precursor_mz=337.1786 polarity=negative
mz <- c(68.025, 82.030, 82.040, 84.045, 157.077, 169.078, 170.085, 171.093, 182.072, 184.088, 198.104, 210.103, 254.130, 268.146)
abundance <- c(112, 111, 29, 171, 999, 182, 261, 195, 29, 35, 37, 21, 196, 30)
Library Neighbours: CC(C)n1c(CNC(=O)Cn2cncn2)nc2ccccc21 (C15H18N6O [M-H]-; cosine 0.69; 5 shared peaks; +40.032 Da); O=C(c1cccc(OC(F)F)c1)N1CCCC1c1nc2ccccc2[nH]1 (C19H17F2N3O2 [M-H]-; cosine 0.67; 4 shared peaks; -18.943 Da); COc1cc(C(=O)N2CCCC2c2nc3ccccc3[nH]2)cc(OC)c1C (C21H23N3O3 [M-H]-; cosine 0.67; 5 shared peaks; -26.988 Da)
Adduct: [M-H]-
Formula: C18H22N6O
Precursor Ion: C18H21N6O-
Fragments: 254.130 C15H16N3O-; 171.093 C11H11N2-; 170.085 C11H10N2-; 169.078 C11H9N2-; 157.077 C10H9N2-
Smiles: Cc1cccc(-c2[nH]ncc2CN2CCC(O)(Cn3ccnn3)C2)c1
Instrument: Bruker timsTOF Pro 2
Collision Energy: 40 eV
Ccs: 177.9
